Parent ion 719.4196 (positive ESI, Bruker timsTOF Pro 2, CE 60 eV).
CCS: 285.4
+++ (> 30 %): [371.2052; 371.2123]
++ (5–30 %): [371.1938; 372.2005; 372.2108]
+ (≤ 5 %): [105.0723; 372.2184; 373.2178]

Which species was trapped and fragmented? [2M+Na]+. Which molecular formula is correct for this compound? C18H28N4O3. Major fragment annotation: 371.2052 C18H28N4NaO3+. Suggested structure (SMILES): CC1Cc2c(C(=O)N3CC(=O)N(C(C)C)C(C)(C)C3)n[nH]c2C(C)O1.
